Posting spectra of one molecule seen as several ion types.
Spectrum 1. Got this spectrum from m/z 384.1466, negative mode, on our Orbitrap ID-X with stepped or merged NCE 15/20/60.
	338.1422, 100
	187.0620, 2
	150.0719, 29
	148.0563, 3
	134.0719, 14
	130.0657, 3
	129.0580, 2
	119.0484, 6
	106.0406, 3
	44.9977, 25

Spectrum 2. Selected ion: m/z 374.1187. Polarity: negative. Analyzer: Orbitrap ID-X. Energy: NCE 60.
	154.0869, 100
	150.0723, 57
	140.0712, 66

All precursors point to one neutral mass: 339.1484 from 384.1466 as [M+HCOO]-; 339.1493 from 374.1187 as [M+Cl]-.
What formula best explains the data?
C18H18FN5O
Annotate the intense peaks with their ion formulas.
from the [M+Cl]- precursor, 150.0723 C9H9FN-
Structure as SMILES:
n1c(-c2cnn(C)c2)c(C(=O)Nc2ccc(F)c(C3CC3)c2)cn1C
